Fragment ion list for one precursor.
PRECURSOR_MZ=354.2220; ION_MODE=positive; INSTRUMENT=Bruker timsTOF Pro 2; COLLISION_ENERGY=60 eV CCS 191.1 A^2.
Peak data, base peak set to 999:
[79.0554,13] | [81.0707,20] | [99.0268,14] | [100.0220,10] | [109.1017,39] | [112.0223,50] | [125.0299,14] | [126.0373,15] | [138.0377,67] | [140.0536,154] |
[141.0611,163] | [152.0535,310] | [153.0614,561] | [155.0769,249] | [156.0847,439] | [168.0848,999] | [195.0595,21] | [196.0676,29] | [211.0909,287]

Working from [M+H]+: M = 354.2220 - 1.0073 = 353.2147 Da.
For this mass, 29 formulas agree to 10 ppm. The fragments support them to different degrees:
C18H31N3O2S +2.9 ppm, 99%
C10H27N9O5 +3.4 ppm, 85%
C11H28FN9OS +7.3 ppm, 80%
C13H29F2N7S -7.4 ppm, 78%
C23H31NS -8.5 ppm, 89%
Result: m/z 211.0909 explained (C10H15N2OS+, C18H31N3O2S); not explained (C23H31NS).
The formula C18H31N3O2S best accounts for the observed fragments, at +2.9 ppm and RDBE 5.
Taking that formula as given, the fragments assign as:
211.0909 C10H15N2OS+, loss of C8H17NO
168.0848 C9H14NS+, loss of C9H18N2O2
156.0847 C8H14NS+, loss of C10H18N2O2
155.0769 C8H13NS+, loss of C10H19N2O2
153.0614 C8H11NS+, loss of C10H21N2O2
152.0535 C8H10NS+, loss of C10H22N2O2
141.0611 C7H11NS+, loss of C11H21N2O2
For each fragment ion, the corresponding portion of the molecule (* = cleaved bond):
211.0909 *C(=O)NCCc1nc(C(C)(C)C)cs1
168.0848 *CCc1nc(C(C)(C)C)cs1
156.0847 *Cc1nc(C(C)(C)C)cs1
155.0769 *Cc1nc(C(C)(C)C)cs1
ID: CC1(C)CC(NC(=O)NCCc2nc(C(C)(C)C)cs2)C(C)(C)O1  FORMULA: C18H31N3O2S
